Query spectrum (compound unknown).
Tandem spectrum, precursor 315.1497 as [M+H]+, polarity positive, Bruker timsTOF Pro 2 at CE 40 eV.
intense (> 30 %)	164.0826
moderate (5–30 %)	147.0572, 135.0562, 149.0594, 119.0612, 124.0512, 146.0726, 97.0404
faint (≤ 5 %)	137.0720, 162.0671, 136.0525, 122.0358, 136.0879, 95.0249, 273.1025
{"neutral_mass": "314.1413", "precursor_ion": "C13H23N4O3S+", "fragments": "164.0826 C8H10N3O+, 147.0572 C5H11N2OS+, 135.0562 C7H7N2O+, 124.0512 C5H6N3O+, 119.0612 C7H7N2+", "formula": "C13H22N4O3S", "rdbe": "5", "name": "N-ethyl-1-[3-(propan-2-yloxy)pyrazin-2-yl]pyrrolidine-3-sulfonamide", "smiles": "CCNS(=O)(=O)C1CCN(c2nccnc2OC(C)C)C1"}
